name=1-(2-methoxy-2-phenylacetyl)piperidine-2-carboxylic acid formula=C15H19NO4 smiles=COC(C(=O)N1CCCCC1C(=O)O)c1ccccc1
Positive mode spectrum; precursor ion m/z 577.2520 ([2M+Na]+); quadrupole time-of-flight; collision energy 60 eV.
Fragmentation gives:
157.027; I=100 C10H5O2+
189.052; I=60 C9H10NaO3+
129.032; I=20 C7H6NaO+
204.132; I=7
129.035; I=4 C9H5O+
164.064; I=4
128.047; I=3 C7H7NNa+
184.036; I=2 C9H7NNaO2+
